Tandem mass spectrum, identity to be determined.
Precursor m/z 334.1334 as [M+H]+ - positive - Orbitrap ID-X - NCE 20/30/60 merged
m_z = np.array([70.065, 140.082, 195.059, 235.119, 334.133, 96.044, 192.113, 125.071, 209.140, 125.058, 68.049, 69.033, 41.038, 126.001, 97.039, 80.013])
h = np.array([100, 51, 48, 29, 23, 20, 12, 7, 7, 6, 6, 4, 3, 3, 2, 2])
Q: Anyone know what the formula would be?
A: C15H19N5O2S
Q: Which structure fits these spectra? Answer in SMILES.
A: c1(NC(=O)N2CCC(Oc3ccc(N(C)C)nn3)C2)cccs1
